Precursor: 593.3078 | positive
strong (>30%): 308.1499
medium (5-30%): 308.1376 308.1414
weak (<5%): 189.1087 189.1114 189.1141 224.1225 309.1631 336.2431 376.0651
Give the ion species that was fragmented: [2M+Na]+. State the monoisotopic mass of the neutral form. 285.1590. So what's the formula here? C15H19N5O. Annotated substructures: amide; tertiary amine; pyridine; piperazine; imidazole. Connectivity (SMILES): CN1CCN(C(=O)Cc2cccnc2)CC1c1ncc[nH]1. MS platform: Bruker timsTOF Pro 2. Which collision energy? 20/40/60 eV combined. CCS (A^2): 232.0.
